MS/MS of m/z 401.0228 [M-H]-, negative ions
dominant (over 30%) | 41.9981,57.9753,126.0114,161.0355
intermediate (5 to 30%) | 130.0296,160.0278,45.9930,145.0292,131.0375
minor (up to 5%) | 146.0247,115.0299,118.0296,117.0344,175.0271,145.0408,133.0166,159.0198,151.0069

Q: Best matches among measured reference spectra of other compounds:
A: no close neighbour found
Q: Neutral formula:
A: C16H11ClN6O3S
Q: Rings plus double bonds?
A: 14
Q: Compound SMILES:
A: NC(=S)n1[nH]c(-c2ccc([N+](=O)[O-])cc2)c(N=Nc2cccc(Cl)c2)c1=O
Q: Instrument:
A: Orbitrap ID-X
Q: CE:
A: NCE 60
